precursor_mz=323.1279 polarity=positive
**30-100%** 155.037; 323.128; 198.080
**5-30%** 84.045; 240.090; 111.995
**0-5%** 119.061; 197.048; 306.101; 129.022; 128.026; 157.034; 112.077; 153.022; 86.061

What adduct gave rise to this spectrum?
[M+H]+
Candidate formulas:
C15H19ClN4O2 (+3.0 ppm), C8H21F2N4O5P (-3.5 ppm), C13H15FN6O3 (+5.1 ppm); 58 CHNOPSFCl formulas within 10 ppm
Elemental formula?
C15H19ClN4O2
Major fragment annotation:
240.090 C11H15ClN3O+; 198.080 C9H13ClN3+; 155.037 C7H8ClN2+; 111.995 C5H3ClN+; 84.045 C4H6NO+
Inferred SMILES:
O=C1CCC(CC(=O)N2CCN(c3ncccc3Cl)CC2)N1
MS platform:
Bruker timsTOF Pro 2
Energy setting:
stepped 20/40/60 eV
